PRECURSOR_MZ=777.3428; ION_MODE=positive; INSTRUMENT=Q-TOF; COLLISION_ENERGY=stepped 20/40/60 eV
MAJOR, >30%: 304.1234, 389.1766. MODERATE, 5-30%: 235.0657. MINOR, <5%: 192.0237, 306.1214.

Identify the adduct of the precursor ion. [2M+H]+
What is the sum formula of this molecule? C18H24N6O2S
Note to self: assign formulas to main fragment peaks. 304.1234 C14H18N5OS+, 235.0657 C10H11N4OS+
Proposed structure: CC(C(=O)NC1CC1)N1CCN(C(=O)c2csc(-c3cnn(C)c3)n2)CC1
What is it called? N-cyclopropyl-2-{4-[2-(1-methyl-1H-pyrazol-4-yl)-1,3-thiazole-4-carbonyl]piperazin-1-yl}propanamide
